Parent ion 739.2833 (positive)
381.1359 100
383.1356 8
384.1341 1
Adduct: [2M+Na]+
Formula: C18H22N4O2S
Fragments: 381.1359 C18H22N4NaO2S+
Instrument: Bruker timsTOF Pro 2
Collision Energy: 20 eV
Ccs: 273.9
